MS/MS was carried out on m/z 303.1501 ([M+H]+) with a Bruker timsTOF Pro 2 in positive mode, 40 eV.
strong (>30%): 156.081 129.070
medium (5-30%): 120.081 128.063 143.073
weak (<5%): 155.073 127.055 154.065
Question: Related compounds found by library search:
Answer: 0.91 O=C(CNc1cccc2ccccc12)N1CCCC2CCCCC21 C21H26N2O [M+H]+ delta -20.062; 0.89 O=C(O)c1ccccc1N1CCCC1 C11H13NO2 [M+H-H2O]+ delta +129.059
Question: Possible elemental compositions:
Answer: C14H23ClF4 (+1.3 ppm), C20H18N2O (+3.0 ppm), C10H19FN8S (-3.0 ppm), C12H22F4N2S (-3.8 ppm), C10H16F2N8O (+4.3 ppm); 31 CHNOPSFCl formulas within 10 ppm
Question: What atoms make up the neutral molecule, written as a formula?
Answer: C20H18N2O
Question: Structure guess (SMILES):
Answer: O=C(CNc1cccc2ccccc12)N1CCc2ccccc21
Question: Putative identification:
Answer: 1-(2,3-dihydro-1H-indol-1-yl)-2-[(naphthalen-1-yl)amino]ethan-1-one
